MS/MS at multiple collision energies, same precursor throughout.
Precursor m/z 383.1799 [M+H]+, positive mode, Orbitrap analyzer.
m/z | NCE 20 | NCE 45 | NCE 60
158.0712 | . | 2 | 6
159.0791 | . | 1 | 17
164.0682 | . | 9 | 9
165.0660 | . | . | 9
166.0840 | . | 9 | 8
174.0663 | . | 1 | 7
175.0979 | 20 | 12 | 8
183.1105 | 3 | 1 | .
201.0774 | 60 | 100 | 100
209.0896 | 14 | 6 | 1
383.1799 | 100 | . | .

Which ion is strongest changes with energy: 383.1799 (C17H22F3N6O+) at the low end, 201.0774 (C10H9N4O+) at the high end.
FRAGMENTS: 209.0896 C8H12F3N2O+, 201.0774 C10H9N4O+, 175.0979 C9H11N4+
FORMULA: C17H21F3N6O
SMILES: O=C(NCc1ccnc(-n2ccnc2)c1)NCC1CCN(CC(F)(F)F)C1
